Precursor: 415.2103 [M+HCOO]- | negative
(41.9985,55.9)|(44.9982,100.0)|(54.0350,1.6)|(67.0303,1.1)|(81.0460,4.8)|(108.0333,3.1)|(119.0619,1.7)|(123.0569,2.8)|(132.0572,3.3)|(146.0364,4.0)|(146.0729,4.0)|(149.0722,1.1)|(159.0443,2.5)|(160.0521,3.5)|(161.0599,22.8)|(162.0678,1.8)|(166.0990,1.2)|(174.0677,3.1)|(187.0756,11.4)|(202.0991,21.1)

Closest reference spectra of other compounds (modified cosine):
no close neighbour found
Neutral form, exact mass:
370.2117
Top-ranked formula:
C19H26N6O2
Which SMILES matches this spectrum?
c1(C2C(NC(=O)Cc3c(C)nn(C)c3C)CC(=O)N2C2CC2)ccnn1C
Which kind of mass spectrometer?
Orbitrap ID-X
CE:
60% (normalized)
